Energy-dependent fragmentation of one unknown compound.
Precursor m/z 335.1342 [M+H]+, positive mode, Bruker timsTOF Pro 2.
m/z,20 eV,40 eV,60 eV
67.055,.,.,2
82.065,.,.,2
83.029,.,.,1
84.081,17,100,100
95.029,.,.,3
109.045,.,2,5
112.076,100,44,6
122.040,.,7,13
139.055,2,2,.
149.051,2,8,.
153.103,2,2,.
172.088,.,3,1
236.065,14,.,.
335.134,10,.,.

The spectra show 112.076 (C6H10NO+) as the strongest signal at low energy, with 84.081 (C5H10N+) taking its place at high energy.
Q: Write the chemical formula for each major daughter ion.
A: 236.065 C11H11FN3S+; 112.076 C6H10NO+; 84.081 C5H10N+
Q: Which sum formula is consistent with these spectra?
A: C16H19FN4OS
Q: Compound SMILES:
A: CCn1c(SCN2CCCCC2=O)nnc1-c1ccc(F)cc1
